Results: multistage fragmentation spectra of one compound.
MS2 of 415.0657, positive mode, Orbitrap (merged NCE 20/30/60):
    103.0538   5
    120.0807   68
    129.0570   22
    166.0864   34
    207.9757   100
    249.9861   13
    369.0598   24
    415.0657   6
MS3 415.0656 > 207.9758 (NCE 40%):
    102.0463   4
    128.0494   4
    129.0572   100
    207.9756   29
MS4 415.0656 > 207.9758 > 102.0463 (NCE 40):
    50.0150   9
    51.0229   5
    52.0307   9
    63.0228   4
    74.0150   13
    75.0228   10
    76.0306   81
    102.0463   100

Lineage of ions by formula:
C20H20BrN2O3+ -(C11H13NO3)-> C9H7BrN+ -(CHBrN)-> C8H6+
Question: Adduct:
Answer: [M+H]+
Question: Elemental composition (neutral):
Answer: C20H19BrN2O3
Question: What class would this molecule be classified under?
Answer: Amino acids, peptides, and analogues
Question: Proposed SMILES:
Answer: OC(=O)C(Cc1ccccc1)NC(=O)CCn1ccc2c(Br)cccc21
